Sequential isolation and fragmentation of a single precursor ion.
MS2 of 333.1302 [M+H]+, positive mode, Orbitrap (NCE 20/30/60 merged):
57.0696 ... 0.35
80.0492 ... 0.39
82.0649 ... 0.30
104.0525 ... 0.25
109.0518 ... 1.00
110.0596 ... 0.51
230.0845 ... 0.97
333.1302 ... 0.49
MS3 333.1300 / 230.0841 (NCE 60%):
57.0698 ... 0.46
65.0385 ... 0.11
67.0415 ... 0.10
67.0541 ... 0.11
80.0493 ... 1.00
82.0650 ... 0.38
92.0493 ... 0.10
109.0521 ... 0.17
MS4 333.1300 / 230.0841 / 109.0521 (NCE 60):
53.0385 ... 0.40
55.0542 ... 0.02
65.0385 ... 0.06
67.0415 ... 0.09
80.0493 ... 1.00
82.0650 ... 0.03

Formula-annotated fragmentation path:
C14H25N2O3S2+, minus C4H9NS gives C10H16NO3S+, minus C4H9O2S gives C6H7NO+
Question: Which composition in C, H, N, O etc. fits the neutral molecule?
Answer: C14H24N2O3S2
Question: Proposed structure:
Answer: CC(C)CS(=O)(=O)NCC(c1ccoc1)N1CCSCC1
